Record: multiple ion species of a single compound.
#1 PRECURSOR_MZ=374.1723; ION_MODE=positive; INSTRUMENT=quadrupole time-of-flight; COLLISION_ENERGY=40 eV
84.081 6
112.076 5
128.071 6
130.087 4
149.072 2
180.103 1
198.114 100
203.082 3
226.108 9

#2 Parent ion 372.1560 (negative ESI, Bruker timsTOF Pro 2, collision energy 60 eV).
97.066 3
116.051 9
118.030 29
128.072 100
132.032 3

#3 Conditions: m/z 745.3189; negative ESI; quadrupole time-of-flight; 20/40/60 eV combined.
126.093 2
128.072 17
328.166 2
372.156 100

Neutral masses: 373.1650 from 374.1723 as [M+H]+, 373.1633 from 372.1560 as [M-H]-, 373.1631 from 745.3189 as [2M-H]-.
Formula: C19H23N3O5. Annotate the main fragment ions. from the [M+H]+ precursor, 198.114 C10H16NO3+, 130.087 C6H12NO2+, 128.071 C6H10NO2+, 112.076 C6H10NO+, 84.081 C5H10N+. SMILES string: COc1ccc(-c2noc(CCCC(=O)N3CCCC(C(=O)O)C3)n2)cc1.
